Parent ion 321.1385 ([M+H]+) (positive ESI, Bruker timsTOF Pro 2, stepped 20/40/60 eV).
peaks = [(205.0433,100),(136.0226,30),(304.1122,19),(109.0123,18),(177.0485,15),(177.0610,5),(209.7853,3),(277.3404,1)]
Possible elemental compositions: C11H23ClF2N2O4 (-0.7 ppm), C15H20N4O2S (+1.6 ppm), C13H25N2O3PS (-3.5 ppm); 47 CHNOPSFCl formulas within 10 ppm
Proposed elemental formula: C15H20N4O2S
What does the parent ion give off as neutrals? H3N (ammonia) to 304.1122
Rings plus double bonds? 8
Write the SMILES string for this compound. CCCN(CC(N)=O)C(=O)c1cc(-c2csc(C)n2)cn1C
